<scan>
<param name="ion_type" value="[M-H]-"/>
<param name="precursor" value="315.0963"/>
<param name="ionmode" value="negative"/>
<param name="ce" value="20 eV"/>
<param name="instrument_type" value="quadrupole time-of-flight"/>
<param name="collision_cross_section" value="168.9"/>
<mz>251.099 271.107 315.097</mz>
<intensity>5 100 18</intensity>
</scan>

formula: C14H15F3N2O3
fragments: 271.107 C13H14F3N2O-, 251.099 C13H13F2N2O-
neutral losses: CO2 (carbon dioxide) to 271.107
smiles: O=C(NC1CCCC(C(F)(F)F)C1)c1ccc(C(=O)O)nc1
